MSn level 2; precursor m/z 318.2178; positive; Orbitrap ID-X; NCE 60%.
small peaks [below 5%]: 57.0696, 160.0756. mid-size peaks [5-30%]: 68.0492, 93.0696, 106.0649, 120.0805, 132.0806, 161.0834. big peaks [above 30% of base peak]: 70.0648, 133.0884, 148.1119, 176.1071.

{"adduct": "[M+H]+", "formula": "C18H27N3O2", "smiles": "CCc1nc(C(C)C)ccc1C(=O)N1CCCN(C(C)=O)CC1"}
